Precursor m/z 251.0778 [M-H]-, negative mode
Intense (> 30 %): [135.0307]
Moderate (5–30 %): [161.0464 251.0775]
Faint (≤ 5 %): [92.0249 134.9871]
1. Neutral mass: 252.0859
2. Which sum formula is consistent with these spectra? C10H12N4O4
3. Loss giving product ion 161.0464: C3H6O3
4. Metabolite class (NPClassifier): Carbohydrates; Nucleosides
5. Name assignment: 2'-Deoxyinosine
6. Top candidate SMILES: OCC1OC(n2cnc3c(=O)nc[nH]c32)CC1O
7. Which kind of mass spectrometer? Orbitrap ID-X
8. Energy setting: 30% (normalized)
